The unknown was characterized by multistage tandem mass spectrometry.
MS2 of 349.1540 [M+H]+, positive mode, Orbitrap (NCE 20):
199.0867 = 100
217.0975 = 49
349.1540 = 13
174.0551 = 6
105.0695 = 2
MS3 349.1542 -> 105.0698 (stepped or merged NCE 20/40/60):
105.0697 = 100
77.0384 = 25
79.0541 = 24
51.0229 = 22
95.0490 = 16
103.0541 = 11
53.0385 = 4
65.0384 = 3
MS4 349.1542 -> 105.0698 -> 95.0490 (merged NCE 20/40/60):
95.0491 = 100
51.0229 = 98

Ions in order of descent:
C21H21N2O3+ -(C13H12N2O3)-> C8H9+
1. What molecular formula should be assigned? C21H20N2O3
2. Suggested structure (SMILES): Cc1ccc(CC(=O)OCCNC(=O)c2ccc3ccccc3n2)cc1
